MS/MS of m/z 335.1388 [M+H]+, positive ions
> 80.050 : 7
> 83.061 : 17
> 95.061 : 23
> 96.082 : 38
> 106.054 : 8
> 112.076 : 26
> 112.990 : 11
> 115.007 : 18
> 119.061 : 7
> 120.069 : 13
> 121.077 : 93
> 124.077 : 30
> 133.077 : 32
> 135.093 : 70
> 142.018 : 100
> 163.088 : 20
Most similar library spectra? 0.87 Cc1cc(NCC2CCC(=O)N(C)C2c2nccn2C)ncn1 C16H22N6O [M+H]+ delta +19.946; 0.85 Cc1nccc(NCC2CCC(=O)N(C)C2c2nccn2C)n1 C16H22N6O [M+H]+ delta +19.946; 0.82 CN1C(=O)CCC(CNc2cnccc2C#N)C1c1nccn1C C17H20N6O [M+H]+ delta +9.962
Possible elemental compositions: C15H19ClN6O (+1.9 ppm), C8H21F2N6O4P (-4.4 ppm), C9H21ClF2N6O3 (-4.9 ppm), C14H20F2N2O5 (-7.5 ppm), C8H15F5N8O (+7.9 ppm); 64 CHNOPSFCl formulas within 10 ppm
Which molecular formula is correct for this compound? C15H19ClN6O
Key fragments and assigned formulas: 142.018 C5H5ClN3+; 124.077 C7H10NO+; 120.069 C7H8N2+; 115.007 C4H4ClN2+; 112.076 C6H10NO+; 96.082 C6H10N+; 95.061 C5H7N2+; 83.061 C4H7N2+
Putative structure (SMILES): c1(Cl)cnc(NCC2CCC(=O)N(C)C2c2nccn2C)nc1
Which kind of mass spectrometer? Bruker timsTOF Pro 2
Energy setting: 60 eV
CCS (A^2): 175.5
